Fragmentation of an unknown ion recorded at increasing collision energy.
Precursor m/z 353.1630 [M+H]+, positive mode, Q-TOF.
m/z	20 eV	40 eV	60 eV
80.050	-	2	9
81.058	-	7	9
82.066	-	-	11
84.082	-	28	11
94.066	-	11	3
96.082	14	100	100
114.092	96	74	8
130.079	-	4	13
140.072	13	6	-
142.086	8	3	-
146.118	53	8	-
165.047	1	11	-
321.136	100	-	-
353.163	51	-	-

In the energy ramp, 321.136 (C17H22ClN2O2+) starts as the base peak and 96.082 (C6H10N+) ends as it.
Fragment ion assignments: 321.136 C17H22ClN2O2+; 165.047 C10H10Cl+; 146.118 C7H16NO2+; 140.072 C7H10NO2+; 130.079 C10H10+; 114.092 C6H12NO+; 96.082 C6H10N+; 94.066 C6H8N+
So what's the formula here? C18H25ClN2O3
Proposed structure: COC1(CO)CCCN(C(=O)NC2CC(c3cccc(Cl)c3)C2)C1
